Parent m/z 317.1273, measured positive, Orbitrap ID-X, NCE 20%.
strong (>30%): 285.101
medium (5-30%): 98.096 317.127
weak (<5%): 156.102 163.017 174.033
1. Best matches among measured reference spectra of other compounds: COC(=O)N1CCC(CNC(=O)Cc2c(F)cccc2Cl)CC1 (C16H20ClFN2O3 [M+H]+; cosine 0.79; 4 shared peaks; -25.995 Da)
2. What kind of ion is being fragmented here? [M+H]+
3. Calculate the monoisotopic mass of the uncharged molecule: 316.1205
4. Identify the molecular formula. C12H20N4O4S
5. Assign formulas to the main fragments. 285.101 C11H17N4O3S+, 156.102 C8H14NO2+, 98.096 C6H12N+
6. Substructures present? methoxy, sulfonamide, carbamate, piperidine, imidazole
7. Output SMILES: COC(=O)N1CCC(CNS(=O)(=O)c2cn(C)cn2)CC1
